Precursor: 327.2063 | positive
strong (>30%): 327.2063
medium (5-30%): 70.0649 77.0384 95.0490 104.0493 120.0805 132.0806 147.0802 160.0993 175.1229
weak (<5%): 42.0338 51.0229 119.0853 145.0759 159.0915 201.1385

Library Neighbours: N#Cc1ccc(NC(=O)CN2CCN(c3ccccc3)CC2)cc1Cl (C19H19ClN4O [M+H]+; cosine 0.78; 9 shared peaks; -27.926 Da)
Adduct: [M+H]+
Formula: C20H26N2O2
Smiles: c1cc(C)ccc1OCC(O)CN1CCN(c2ccccc2)CC1
Instrument: Orbitrap ID-X, MSn scans merged into one pseudo-MS2
Collision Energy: merged NCE 20/40/45/60
